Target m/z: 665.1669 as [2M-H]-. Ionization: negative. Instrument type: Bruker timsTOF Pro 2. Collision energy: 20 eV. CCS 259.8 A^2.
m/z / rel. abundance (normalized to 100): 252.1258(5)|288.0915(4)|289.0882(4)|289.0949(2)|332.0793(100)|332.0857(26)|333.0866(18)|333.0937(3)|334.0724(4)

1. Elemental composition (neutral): C16H16ClN3O3
2. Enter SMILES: Cc1ncc(C(=O)Nc2ccc(Cl)c(C(=O)O)c2)c(C(C)C)n1
3. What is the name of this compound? 2-chloro-5-[2-methyl-4-(propan-2-yl)pyrimidine-5-amido]benzoic acid
